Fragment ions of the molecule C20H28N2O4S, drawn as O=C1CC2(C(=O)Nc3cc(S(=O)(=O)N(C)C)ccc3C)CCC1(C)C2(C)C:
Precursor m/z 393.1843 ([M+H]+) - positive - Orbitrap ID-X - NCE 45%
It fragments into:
<peaks>
144.080	100
123.116	95
284.165	79
179.106	70
205.076	41
44.049	34
233.071	25
151.111	24
302.175	24
256.170	22
107.085	19
153.127	17
215.085	17
241.064	17
312.171	16
109.064	16
109.101	16
81.070	11
124.075	11
</peaks>
